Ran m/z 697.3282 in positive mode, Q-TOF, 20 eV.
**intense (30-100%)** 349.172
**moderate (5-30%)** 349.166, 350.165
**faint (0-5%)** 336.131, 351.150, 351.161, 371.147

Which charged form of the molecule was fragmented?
[2M+H]+
Which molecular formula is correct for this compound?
C17H24N4O2S
